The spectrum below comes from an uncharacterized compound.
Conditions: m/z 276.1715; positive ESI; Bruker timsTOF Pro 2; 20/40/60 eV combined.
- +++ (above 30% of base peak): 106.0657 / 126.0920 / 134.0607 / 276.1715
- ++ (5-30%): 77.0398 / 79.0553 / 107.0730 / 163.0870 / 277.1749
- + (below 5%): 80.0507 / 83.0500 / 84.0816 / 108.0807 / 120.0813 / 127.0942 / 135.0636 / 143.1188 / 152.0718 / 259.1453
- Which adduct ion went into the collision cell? [M+H]+
- Identify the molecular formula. C15H21N3O2
- Tentative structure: Cc1ccncc1CC(=O)N1CCCC(CC(N)=O)C1
- What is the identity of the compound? 2-{1-[2-(4-methylpyridin-3-yl)acetyl]piperidin-3-yl}acetamide
